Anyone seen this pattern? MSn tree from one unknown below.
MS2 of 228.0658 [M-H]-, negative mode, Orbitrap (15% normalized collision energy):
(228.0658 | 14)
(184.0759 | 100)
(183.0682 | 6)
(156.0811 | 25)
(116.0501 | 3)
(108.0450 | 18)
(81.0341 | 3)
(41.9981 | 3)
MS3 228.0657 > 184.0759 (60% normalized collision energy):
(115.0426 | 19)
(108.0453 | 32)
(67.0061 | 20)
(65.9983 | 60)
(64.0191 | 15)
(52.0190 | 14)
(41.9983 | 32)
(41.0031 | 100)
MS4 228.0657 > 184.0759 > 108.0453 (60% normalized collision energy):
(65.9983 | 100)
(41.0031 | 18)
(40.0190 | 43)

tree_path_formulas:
C13H10NO3- -(CO2)-> C12H10NO- -(C6H4)-> C6H6NO-
FORMULA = C13H11NO3
SMILES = O=C(O)c1c(-c2ccccc2)noc1C1CC1
